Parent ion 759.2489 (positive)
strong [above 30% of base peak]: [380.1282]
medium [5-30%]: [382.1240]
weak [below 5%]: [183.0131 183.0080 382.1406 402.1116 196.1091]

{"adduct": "[2M+H]+", "formula": "C17H21N3O5S", "rdbe": "9", "groups": "sulfonamide; benzene ring; morpholine", "smiles": "CC(C)c1nnc(C2CN(S(=O)(=O)c3ccc4c(c3)CCO4)CCO2)o1", "instrument": "Bruker timsTOF Pro 2", "collision_energy": "40 eV", "ccs": "272.6"}
